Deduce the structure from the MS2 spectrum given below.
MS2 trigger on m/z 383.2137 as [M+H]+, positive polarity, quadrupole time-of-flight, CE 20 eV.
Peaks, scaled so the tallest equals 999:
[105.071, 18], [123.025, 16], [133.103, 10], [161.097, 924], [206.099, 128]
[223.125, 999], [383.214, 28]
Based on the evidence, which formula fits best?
C23H27FN2O2
Report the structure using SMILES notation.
Cc1ccc2c(c1)C(NC1CCN(C(=O)c3ccccc3F)CC1)CCCO2
